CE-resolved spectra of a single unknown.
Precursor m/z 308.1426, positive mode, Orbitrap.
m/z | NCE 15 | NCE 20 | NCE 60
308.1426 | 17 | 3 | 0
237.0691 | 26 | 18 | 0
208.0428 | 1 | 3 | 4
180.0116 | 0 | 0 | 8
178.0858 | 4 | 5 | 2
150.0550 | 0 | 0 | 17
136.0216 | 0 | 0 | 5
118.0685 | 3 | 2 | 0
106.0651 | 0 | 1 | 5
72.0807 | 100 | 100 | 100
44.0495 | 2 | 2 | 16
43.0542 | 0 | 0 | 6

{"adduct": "[M+H]+", "fragments": "237.0691 C11H13N2O2S+; 150.0550 C8H8NO2+; 72.0807 C4H10N+; 44.0495 C2H6N+", "formula": "C15H21N3O2S", "smiles": "CCCN1CNC(=S)N(c2ccc(C(=O)OCC)cc2)C1"}
